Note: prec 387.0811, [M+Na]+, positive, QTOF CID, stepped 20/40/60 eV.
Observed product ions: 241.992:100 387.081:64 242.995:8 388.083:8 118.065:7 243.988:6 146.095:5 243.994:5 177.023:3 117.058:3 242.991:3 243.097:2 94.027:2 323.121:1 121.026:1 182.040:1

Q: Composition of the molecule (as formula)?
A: C17H20N2O3S2
Q: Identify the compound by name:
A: N-({5-[(7-ethyl-2,3-dihydro-1H-indol-1-yl)sulfonyl]thiophen-2-yl}methyl)acetamide
Q: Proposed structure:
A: CCc1cccc2c1N(S(=O)(=O)c1ccc(CNC(C)=O)s1)CC2
